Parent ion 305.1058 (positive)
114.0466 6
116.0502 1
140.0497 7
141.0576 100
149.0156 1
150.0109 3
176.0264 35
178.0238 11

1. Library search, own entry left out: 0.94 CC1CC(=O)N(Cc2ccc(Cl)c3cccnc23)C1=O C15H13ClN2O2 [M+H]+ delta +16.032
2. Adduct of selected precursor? [M+H]+
3. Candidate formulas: C11H20ClF3N2S (-0.8 ppm), C13H20O6S (+1.5 ppm), C16H17ClN2O2 (+2.2 ppm), C14H13F5N2 (-4.5 ppm), C11H19F3O4S (+9.6 ppm); 54 CHNOPSFCl formulas within 10 ppm
4. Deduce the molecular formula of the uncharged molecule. C16H17ClN2O2
5. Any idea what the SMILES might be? O=C(O)C1CCCCN1Cc1ccc(Cl)c2cccnc12
6. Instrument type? Bruker timsTOF Pro 2
7. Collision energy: 60 eV
8. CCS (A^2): 164.5
